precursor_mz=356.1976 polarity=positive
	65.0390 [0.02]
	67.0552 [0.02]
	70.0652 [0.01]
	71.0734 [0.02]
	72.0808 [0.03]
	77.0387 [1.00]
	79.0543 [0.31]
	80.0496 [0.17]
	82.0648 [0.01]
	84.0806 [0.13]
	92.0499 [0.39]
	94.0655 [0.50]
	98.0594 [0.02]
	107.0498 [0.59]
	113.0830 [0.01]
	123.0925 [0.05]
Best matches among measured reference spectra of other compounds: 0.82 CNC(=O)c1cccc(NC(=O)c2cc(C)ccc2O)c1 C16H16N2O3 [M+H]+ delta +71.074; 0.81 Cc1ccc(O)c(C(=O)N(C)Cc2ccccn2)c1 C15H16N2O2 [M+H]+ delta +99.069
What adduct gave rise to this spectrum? [M+H]+
Which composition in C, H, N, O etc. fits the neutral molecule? C20H25N3O3
Tentative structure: CC(C)C(NC(=O)COc1ccccc1)C(=O)N(C)Cc1cccnc1
Which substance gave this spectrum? N,3-dimethyl-2-(2-phenoxyacetamido)-N-[(pyridin-3-yl)methyl]butanamide
MS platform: Bruker timsTOF Pro 2
Collision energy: 60 eV
Collision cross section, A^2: 178.1
